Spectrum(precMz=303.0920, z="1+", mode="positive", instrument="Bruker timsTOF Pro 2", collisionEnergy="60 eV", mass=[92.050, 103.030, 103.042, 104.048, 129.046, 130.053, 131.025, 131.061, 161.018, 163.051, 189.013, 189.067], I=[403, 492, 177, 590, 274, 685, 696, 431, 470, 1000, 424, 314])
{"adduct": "[M+H]+", "formula": "C14H14N4O2S", "smiles": "COC(=O)c1cccn2cc(CSc3nccn3C)nc12"}
